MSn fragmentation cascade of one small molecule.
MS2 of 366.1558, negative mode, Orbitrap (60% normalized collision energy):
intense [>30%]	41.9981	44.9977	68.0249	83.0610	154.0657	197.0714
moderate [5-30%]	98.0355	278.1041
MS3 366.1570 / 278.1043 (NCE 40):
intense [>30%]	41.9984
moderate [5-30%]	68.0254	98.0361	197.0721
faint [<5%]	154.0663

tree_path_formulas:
C19H20N5O3-, minus C4H8O2 gives C15H12N5O-
Q: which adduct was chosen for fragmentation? [M+HCOO]-
MolecularFormula: C18H19N5O
Structural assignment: CC(C)n1ncnc1CNC(=O)c1cncc(-c2ccccc2)c1
